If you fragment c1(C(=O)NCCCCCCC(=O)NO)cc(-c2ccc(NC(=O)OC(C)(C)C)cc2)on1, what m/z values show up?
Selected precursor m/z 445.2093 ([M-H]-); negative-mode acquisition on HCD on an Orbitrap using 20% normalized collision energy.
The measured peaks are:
strong (>30%): 185.035 [C10H5N2O2-] 259.108 [C14H15N2O3-]
medium (5-30%): 159.056 [C9H7N2O-] 371.134 [C18H19N4O5-]
weak (<5%): 203.046 [C10H7N2O3-]
